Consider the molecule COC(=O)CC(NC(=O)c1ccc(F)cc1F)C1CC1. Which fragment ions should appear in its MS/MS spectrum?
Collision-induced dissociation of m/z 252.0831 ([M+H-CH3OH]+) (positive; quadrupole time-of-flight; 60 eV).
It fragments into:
63.0233:60 67.0538:23 113.0200:999 141.0154:394
CCS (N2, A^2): 149.5
